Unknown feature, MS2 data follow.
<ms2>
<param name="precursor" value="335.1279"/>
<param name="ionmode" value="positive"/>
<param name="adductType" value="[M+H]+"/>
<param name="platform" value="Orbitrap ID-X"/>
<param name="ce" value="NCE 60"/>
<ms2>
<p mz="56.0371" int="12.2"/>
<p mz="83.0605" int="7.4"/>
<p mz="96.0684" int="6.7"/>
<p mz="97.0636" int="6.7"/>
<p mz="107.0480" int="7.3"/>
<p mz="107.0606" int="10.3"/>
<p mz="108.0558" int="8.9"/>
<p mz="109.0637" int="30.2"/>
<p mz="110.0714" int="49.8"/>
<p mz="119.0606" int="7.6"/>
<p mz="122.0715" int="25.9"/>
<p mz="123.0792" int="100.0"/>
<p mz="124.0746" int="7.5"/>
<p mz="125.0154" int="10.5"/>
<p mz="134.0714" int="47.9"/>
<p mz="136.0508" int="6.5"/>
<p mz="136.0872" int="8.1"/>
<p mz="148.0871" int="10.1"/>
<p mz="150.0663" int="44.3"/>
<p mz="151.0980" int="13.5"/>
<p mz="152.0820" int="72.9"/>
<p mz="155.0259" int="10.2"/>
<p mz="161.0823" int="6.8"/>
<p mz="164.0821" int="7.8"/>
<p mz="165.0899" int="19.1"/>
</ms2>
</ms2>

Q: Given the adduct [M+H]+, what is the neutral mass? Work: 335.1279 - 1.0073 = 334.1206 Da.
formula_candidates=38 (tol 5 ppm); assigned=C16H19ClN4O2; error=+2.9 ppm; rdbe=9
Observed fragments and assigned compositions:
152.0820 C7H10N3O+, loss of C9H10ClNO
150.0663 C7H8N3O+, loss of C9H12ClNO
134.0714 C7H8N3+, loss of C9H12ClNO2
123.0792 C6H9N3+, loss of C10H11ClNO2
122.0715 C6H8N3+, loss of C10H12ClNO2
110.0714 C5H8N3+, loss of C11H12ClNO2
109.0637 C5H7N3+, loss of C11H13ClNO2
Fragmentation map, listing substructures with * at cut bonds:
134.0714 *c1cn[nH]c1C1CCNC1
Formula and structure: C16H19ClN4O2; Cc1cc(Cl)ccc1OCC(=O)Nc1cn[nH]c1C1CCNC1
